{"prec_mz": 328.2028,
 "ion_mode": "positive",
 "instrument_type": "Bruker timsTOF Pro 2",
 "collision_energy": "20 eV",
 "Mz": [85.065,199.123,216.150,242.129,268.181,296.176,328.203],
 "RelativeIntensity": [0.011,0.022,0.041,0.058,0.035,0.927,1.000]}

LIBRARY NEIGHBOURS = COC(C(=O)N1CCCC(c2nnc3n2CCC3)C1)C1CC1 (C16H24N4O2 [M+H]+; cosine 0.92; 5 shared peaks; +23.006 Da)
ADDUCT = [M+H]+
CANDIDATE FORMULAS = C19H25N3O2 (+2.6 ppm), C14H26ClN7 (+5.2 ppm), C14H31FNO4P (-6.0 ppm), C14H25F4N3O (+6.6 ppm), C13H30ClN3O4 (+9.3 ppm); 28 CHNOPSFCl formulas within 10 ppm
FORMULA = C19H25N3O2
SMILES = COC(C(=O)N1CCCC(c2nc3cc(C)ccc3[nH]2)C1)C1CC1
